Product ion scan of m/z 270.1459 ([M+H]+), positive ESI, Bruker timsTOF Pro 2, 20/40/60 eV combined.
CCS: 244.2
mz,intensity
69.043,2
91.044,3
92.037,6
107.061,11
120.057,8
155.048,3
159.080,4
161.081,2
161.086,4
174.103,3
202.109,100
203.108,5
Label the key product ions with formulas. 202.109 C10H12N5+, 120.057 C6H6N3+, 107.061 C6H7N2+, 92.037 C5H4N2+
Which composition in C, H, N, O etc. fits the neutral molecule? C13H15N7
Notes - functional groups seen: aniline nitrogen; imidazole; pyrazole
Suggested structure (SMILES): Cc1ccn(-c2ccc(NCCn3ccnc3)nn2)n1
Give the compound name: N-[2-(1H-imidazol-1-yl)ethyl]-6-(3-methyl-1H-pyrazol-1-yl)pyridazin-3-amine
